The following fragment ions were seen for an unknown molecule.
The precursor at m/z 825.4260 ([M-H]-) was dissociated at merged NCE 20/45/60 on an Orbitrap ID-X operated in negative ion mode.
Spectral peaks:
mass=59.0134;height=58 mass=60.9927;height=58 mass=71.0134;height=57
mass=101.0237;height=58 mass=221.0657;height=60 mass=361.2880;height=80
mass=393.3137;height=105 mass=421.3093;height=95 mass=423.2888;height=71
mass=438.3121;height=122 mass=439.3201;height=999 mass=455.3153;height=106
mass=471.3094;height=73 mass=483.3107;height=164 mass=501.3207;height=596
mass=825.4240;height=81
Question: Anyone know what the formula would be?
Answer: C42H66O16
Question: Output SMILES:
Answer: CC1(C)CCC2(C(=O)OC3OC(COC4OC(CO)C(O)C(O)C4O)C(O)C(O)C3O)CCC3(C)C(=CCC4C5(C)CCC(O)C(C)(C(=O)O)C5CCC43C)C2C1O
